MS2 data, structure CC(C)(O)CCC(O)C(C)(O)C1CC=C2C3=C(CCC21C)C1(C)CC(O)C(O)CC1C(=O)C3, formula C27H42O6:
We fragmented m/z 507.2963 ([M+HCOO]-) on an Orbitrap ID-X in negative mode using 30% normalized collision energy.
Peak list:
# Major (30-100%)
44.9976	159.1017 [C8H15O3-]	461.2903 [C27H41O6-]
# Moderate (5-30%)
301.1796 [C19H25O3-]
# Minor (0-5%)
275.1280	291.1234
